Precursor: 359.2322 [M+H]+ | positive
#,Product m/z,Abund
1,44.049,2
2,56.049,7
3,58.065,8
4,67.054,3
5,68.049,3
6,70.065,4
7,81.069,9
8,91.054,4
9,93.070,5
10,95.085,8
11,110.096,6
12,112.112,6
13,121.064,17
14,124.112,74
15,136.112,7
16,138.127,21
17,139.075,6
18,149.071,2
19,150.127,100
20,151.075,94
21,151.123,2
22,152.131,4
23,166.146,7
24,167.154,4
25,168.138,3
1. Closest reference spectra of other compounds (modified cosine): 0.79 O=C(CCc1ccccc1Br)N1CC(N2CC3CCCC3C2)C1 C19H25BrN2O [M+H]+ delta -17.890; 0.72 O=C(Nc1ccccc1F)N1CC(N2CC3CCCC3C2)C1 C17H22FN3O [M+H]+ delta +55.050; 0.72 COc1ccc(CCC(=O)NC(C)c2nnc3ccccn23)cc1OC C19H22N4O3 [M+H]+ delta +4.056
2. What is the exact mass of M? 358.2256
3. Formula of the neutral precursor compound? C21H30N2O3
4. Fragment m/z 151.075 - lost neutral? C12H20N2O
5. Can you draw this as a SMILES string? COc1ccc(CCC(=O)N2CC(N3CC4CCCC4C3)C2)c(OC)c1
6. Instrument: Orbitrap ID-X
7. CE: NCE 60%
